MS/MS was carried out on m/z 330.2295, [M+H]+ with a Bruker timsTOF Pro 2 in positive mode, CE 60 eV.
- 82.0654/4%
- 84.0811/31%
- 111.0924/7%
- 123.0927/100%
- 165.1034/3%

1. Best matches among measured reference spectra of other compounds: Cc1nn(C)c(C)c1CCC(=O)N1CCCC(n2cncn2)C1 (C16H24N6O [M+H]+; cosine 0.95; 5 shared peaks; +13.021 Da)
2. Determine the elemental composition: C18H27N5O
3. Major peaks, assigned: 123.0927 C7H11N2+; 111.0924 C6H11N2+; 84.0811 C5H10N+
4. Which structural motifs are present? amide, piperidine, pyrazole
5. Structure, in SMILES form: n1(C)nc(C)c(CCC(=O)N2CCCC(n3cc(C)cn3)C2)c1C
